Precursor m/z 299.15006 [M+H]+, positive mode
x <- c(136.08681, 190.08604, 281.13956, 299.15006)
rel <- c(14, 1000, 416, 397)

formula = C16H18N4O2
groups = lactam; benzene ring; pyrimidine
smiles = c1cccc2c1OCC(=O)N(CCNc1ncc(C)cn1)C2
instrument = Orbitrap ID-X
collision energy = NCE 20
